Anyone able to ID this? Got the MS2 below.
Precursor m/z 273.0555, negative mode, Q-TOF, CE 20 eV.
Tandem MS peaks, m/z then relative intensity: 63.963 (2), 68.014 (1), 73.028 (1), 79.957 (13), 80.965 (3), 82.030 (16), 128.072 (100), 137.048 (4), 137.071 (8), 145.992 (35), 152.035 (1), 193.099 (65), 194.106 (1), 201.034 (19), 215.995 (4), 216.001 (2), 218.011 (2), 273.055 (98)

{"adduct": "[M-H]-", "formula": "C10H14N2O5S", "smiles": "C1CC1N(C(C)C(=O)O)S(=O)(=O)Cc1ccon1"}
